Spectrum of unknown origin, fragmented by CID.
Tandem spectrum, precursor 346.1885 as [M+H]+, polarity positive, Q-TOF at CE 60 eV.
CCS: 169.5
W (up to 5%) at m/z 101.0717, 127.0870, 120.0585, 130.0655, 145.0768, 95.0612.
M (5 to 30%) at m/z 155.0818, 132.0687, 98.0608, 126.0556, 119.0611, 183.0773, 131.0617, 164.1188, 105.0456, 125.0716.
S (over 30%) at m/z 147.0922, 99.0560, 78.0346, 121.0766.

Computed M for [M+H]+: 346.1885 - 1.0073 = 345.1812
37 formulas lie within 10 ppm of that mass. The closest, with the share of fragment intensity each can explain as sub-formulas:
C14H24FN5O4 0.0 ppm, 98%
C17H23N5O3 +3.3 ppm, 100%
C11H24N9O2P +6.3 ppm, 100%
Equal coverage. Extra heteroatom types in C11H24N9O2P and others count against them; C17H23N5O3 stands (+3.3 ppm, RDBE 9).
With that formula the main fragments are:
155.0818 C7H11N2O2+, loss of C10H13N3O
147.0922 C9H11N2+, loss of C8H13N3O3
132.0687 C8H8N2+, loss of C9H16N3O3
121.0766 C7H9N2+, loss of C10H15N3O3
99.0560 C4H7N2O+, loss of C13H17N3O2
98.0608 C5H8NO+, loss of C12H16N4O2
78.0346 C5H4N+, loss of C12H20N4O3
Output: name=1-(3-oxopiperazin-1-yl)-4-[4-(pyridin-2-yl)piperazin-1-yl]butane-1,4-dione; formula=C17H23N5O3; smiles=O=C1CN(C(=O)CCC(=O)N2CCN(c3ccccn3)CC2)CCN1
